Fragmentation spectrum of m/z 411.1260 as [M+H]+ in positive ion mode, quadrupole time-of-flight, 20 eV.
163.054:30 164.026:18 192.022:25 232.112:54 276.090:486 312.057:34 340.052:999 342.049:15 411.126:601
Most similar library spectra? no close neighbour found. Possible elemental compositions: C12H26F3N4O2PS2 (+0.1 ppm), C18H23ClN4O3S (+1.9 ppm), C14H13F3N10O2 (+3.0 ppm), C10H22Cl2F2N8O3 (+6.6 ppm), C14H19FN10S2 (-7.9 ppm); 213 CHNOPSFCl formulas within 10 ppm. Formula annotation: C18H23ClN4O3S. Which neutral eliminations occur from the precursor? C4H9N (pyrrolidine) to 340.052. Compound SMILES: O=S(=O)(N1CCCC1)N1CCN(Cc2cc(-c3ccc(Cl)cc3)no2)CC1.
